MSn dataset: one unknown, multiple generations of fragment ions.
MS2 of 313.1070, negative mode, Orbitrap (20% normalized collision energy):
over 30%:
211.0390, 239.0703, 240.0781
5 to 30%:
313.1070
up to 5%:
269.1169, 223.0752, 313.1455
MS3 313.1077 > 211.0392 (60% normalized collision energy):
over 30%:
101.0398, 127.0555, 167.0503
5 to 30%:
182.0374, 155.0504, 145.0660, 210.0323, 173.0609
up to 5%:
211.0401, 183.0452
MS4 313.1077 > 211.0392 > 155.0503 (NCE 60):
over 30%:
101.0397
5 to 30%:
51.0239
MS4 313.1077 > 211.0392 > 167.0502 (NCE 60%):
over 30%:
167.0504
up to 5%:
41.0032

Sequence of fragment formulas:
C18H17O5- -(C5H10O2)-> C13H7O3- -(C2O2)-> C11H7O-
C18H17O5- -(C5H10O2)-> C13H7O3- -(CO2)-> C12H7O-
1. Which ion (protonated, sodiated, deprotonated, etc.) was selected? [M-H]-
2. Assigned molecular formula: C18H18O5
3. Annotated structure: CCOc1ccc(C(=O)c2ccccc2C(=O)O)cc1OCC
